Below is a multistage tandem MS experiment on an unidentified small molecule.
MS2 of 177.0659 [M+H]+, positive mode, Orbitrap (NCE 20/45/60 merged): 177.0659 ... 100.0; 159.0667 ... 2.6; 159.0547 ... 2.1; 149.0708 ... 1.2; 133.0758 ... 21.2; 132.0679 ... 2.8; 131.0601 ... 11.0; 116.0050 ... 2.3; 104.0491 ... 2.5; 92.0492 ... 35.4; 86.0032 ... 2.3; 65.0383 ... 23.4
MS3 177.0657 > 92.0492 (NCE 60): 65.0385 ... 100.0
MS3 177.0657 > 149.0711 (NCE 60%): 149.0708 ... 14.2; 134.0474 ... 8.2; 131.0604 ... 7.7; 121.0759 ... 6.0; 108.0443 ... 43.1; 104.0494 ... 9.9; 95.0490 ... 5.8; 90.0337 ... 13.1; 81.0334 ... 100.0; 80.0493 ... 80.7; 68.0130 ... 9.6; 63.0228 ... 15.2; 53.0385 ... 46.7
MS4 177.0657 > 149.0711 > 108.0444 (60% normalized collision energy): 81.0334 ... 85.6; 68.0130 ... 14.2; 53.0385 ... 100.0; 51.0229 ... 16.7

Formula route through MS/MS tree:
C9H9N2O2+ -(CO)-> C8H9N2O+ -(C2H3N)-> C6H6NO+
1. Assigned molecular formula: C9H8N2O2
2. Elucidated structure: Cc1nc2ccc(C(=O)O)cc2[nH]1
